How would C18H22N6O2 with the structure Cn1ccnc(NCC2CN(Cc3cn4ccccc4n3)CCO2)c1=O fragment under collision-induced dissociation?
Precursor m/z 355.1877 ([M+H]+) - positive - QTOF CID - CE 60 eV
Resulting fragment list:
{131.061/1.00; 105.045/0.71; 78.034/0.17; 164.082/0.13; 138.067/0.06; 119.061/0.02}
Collision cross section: 182.1
